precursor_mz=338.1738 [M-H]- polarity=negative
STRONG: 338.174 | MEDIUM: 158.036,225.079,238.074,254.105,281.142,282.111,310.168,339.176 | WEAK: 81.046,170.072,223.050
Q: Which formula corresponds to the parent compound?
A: C17H21N7O
Q: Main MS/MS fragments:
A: 282.111 C13H12N7O-; 81.046 C4H5N2-
Q: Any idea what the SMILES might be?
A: Cc1cc(C(=O)Nc2cccc(-c3nnnn3C)c2)nn1C(C)(C)C
Q: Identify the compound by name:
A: 1-tert-butyl-5-methyl-N-[3-(1-methyl-1H-1,2,3,4-tetrazol-5-yl)phenyl]-1H-pyrazole-3-carboxamide
Q: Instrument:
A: Bruker timsTOF Pro 2
Q: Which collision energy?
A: stepped 20/40/60 eV
Q: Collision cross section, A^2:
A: 194.6
